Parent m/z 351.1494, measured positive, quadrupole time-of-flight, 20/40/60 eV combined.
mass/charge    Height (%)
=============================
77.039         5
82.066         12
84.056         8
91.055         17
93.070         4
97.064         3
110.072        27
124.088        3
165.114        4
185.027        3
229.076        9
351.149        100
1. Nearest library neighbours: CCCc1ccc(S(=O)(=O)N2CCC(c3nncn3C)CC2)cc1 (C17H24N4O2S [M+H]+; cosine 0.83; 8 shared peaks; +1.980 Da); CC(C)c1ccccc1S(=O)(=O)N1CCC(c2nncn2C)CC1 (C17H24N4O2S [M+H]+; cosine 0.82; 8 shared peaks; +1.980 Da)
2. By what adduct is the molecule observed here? [M+H]+
3. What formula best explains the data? C16H22N4O3S
4. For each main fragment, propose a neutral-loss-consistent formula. 110.072 C5H8N3+; 91.055 C7H7+; 84.056 C3H6N3+; 82.066 C5H8N+; 77.039 C6H5+
5. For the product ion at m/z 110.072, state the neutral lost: C11H15NO3S
6. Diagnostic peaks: 77.039 = phenyl
7. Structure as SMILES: COc1ccc(C)cc1S(=O)(=O)N1CCC(c2nncn2C)CC1
